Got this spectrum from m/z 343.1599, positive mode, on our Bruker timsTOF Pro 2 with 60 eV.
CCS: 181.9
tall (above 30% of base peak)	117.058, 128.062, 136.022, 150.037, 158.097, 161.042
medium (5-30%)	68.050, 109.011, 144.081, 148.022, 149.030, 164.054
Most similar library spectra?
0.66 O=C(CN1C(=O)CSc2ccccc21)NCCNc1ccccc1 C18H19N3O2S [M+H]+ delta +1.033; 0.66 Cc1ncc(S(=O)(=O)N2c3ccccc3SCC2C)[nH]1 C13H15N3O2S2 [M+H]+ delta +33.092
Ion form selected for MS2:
[M+H]+
neutral_monoisotopic_mass:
342.1514
Formula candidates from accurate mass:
C14H25ClF2N2O3 (+1.3 ppm), C12H24F2N4O3S (-3.2 ppm), C18H22N4OS (+3.5 ppm), C13H28FN2O3PS (-4.7 ppm); 54 CHNOPSFCl formulas within 10 ppm
Determine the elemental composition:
C18H22N4OS
For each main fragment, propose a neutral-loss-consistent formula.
161.042 C10H9S+; 158.097 C11H12N+; 150.037 C8H8NS+; 128.062 C10H8+; 117.058 C8H7N+
Assigned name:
1-(2-methyl-2,3,4,5-tetrahydro-1,5-benzothiazepin-5-yl)-2-[3-(1H-pyrazol-1-yl)azetidin-1-yl]ethan-1-one
Annotated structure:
CC1CCN(C(=O)CN2CC(n3cccn3)C2)c2ccccc2S1
